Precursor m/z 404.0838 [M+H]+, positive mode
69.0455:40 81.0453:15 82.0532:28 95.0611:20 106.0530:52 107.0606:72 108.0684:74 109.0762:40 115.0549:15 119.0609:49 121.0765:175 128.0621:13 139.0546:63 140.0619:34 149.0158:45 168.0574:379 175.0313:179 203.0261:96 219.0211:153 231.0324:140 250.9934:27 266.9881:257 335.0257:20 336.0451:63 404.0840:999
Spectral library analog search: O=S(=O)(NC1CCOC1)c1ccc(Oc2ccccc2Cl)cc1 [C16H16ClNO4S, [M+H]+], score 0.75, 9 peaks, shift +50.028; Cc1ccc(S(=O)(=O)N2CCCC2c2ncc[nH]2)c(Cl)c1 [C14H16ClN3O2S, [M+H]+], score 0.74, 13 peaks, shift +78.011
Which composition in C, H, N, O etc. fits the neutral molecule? C19H18ClN3O3S
Calc. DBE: 12
Elucidated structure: O=S(=O)(c1ccc(Oc2ccccc2Cl)cc1)N1CCCC1c1ncc[nH]1
Which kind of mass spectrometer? Bruker timsTOF Pro 2
Which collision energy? 20/40/60 eV combined
CCS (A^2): 196.5
